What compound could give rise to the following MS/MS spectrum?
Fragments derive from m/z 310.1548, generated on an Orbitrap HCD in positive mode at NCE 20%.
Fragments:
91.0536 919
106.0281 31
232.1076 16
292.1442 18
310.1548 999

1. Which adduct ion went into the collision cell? [M+H]+
2. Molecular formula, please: C18H19N3O2
3. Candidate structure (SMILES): O=C(NCC1CC(=O)N(Cc2ccccc2)C1)c1cccnc1
